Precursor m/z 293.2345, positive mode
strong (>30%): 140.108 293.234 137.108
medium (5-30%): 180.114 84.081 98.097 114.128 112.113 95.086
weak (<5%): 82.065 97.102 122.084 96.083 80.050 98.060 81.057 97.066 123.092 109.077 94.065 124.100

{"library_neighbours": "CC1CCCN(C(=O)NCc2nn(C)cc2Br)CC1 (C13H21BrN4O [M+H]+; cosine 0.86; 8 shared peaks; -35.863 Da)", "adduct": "[M+H]+", "formula": "C16H28N4O", "smiles": "Cc1nn(C)c(C)c1CCNC(=O)N1CCCC1C(C)C", "instrument": "Bruker timsTOF Pro 2", "collision_energy": "20/40/60 eV combined", "ccs": "169.1"}
